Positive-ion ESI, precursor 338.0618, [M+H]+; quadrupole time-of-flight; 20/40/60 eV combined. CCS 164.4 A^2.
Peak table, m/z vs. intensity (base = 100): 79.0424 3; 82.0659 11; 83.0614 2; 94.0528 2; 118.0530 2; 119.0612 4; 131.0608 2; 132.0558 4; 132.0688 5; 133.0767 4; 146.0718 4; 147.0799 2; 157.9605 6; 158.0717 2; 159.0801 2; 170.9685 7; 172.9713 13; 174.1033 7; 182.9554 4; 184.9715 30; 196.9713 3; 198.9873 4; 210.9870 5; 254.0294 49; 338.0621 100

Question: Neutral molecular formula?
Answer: C13H16BrN5O
Question: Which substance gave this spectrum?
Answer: 4-(3-bromopyridin-4-yl)-1-methyl-2-(3-methyl-1,2,4-oxadiazol-5-yl)piperazine
Question: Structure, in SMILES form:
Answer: c1(N2CCN(C)C(c3nc(C)no3)C2)ccncc1Br
